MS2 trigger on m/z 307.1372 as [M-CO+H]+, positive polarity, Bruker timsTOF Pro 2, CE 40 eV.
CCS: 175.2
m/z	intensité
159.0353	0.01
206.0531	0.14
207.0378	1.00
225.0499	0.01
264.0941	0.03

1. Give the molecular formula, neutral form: C16H16F2N4O2
2. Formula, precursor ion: C15H17F2N4O+
3. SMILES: CC1C(=O)NCCCN1C(=O)c1ccn(-c2cc(F)cc(F)c2)n1
